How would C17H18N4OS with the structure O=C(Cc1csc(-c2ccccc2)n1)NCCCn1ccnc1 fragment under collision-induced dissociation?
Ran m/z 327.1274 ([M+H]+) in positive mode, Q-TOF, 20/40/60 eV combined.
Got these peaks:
abundant (>30%)	174.0380 / 259.0909
less abundant (5-30%)	70.9952 / 104.0499 / 133.0496 / 135.0610 / 150.0783 / 162.0784 / 176.0364 / 201.0489 / 202.0329 / 231.0589 / 261.0881 / 327.1278
low abundance (<5%)	115.0546
CCS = 174.9
